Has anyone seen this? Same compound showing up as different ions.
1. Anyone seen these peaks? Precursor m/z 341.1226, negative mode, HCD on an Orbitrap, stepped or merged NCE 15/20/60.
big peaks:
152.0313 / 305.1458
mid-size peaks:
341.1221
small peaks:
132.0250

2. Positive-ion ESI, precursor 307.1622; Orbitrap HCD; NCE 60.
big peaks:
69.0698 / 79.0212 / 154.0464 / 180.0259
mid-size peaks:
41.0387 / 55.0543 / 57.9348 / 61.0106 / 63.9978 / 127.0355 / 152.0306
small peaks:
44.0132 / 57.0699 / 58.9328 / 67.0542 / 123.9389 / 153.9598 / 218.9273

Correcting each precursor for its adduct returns 306.1532 from 341.1226 as [M+Cl]-, 306.1549 from 307.1622 as [M+H]+.
Formula	C17H20F2N2O
Fragments	from the [M+H]+ precursor, 180.0259 C9H4F2NO+; 154.0464 C8H6F2N+; 69.0698 C5H9+; 55.0543 C4H7+; 41.0387 C3H5+
Smiles	CC1(C)CCC(NC(=O)c2cc3c(F)cc(F)cc3[nH]2)CC1
